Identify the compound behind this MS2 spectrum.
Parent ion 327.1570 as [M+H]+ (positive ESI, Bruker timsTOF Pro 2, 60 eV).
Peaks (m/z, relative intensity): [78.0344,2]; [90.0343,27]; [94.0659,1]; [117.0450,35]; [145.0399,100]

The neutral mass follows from [M+H]+ as 327.1570 - 1.0073 = 326.1497 Da.
Mass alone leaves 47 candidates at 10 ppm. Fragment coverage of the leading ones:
C13H19FN6O3 -1.7 ppm, 100%
C16H18N6O2 +1.8 ppm, 100%
C14H23N4O3P -3.2 ppm, 100%
C11H19ClN10 +4.5 ppm, 100%
C13H22N6O2S -8.5 ppm, 100%
Same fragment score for C16H18N6O2 and C11H19ClN10; reported formula C16H18N6O2 (error +1.8 ppm, RDBE 11).
Explained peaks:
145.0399 C8H5N2O+, loss of C8H14N4O
117.0450 C7H5N2+, loss of C9H14N4O2
90.0343 C6H4N+, loss of C10H15N5O2
Which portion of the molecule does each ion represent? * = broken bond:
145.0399 *C(=O)c1cnn2ccccc12
117.0450 *c1cnn2ccccc12
Confirmed: COC1CN(C(=O)c2cnn3ccccc23)CC1c1cn(C)nn1 (C16H18N6O2).
Record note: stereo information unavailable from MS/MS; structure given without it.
